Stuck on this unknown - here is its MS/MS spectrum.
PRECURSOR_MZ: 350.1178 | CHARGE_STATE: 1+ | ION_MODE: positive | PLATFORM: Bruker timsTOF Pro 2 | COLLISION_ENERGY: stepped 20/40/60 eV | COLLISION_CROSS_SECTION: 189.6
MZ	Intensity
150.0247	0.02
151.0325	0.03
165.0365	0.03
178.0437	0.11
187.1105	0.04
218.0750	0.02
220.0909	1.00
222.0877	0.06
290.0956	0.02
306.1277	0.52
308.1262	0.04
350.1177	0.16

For [M+H]+ the neutral molecule weighs 350.1178 - 1.0073 = 349.1105.
formula_candidates=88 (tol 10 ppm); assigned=C16H19N3O4S; error=+2.6 ppm; rdbe=9
Formulas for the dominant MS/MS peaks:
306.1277 C15H20N3O2S+, loss of carbon dioxide (CO2)
220.0909 C11H14N3S+, loss of C5H6O4
178.0437 C8H8N3S+, loss of C8H12O4
Pieces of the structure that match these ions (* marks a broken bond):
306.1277 *C(C)(OC)C(=O)Nc1ccc2nc(N3CCCC3)sc2c1
220.0909 *Nc1ccc2nc(N3CCCC3)sc2c1
This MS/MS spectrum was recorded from O(C)C(C)(C(=O)O)C(=O)Nc1ccc2nc(N3CCCC3)sc2c1, which has the formula C16H19N3O4S.
